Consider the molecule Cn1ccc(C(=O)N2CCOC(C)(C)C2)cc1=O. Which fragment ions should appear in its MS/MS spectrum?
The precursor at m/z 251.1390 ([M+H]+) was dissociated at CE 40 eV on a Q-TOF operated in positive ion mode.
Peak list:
[78.0342,6] [C5H4N+] [80.0496,19] [C5H6N+] [108.0445,25] [C6H6NO+] [109.0524,46] [C6H7NO+] [110.0604,100] [C6H8NO+] [114.0918,7] [C6H12NO+] [123.0682,9] [C7H9NO+] [124.0765,6] [C7H10NO+] [135.0557,6] [C7H7N2O+] [136.0395,34] [C7H6NO2+] [138.0552,37] [C7H8NO2+] [154.0507,5] [165.0665,22] [C8H9N2O2+] [177.0663,8] [C9H9N2O2+] [251.1392,60] [C13H19N2O3+]
